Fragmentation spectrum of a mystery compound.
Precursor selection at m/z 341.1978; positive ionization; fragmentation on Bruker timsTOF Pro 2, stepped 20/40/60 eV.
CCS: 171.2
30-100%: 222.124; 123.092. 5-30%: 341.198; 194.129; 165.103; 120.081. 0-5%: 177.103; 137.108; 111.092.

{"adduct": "[M+H]+", "formula": "C19H24N4O2", "smiles": "Cc1nn(C)c(C)c1CCC(=O)NCC(=O)N1CCc2ccccc21"}
